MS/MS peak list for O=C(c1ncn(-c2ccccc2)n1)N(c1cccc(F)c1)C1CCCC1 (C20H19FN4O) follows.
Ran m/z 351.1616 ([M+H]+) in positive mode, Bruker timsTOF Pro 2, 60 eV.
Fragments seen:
30-100%: 172.0510 [C9H6N3O+]; 117.0451. 5-30%: 144.0563; 92.0501; 90.0344 [C6H4N+]; 77.0392. 0-5%: 190.0614; 145.0402; 95.0297 [C6H4F+]; 89.0389; 65.0391 [C5H5+].
